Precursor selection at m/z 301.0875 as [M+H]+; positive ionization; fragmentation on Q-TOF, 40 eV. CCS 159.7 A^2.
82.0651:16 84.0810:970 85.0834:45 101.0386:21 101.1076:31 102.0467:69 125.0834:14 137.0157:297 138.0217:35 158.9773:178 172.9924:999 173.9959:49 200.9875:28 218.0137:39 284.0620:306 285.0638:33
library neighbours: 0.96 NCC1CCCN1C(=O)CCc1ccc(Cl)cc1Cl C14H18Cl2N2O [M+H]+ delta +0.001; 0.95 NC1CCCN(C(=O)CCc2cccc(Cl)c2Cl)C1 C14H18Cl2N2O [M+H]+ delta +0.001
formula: C14H18Cl2N2O
groups: amide; primary amine; benzene ring; pyrrolidine; aryl chloride
smiles: NCC1CCCN1C(=O)CCc1cccc(Cl)c1Cl
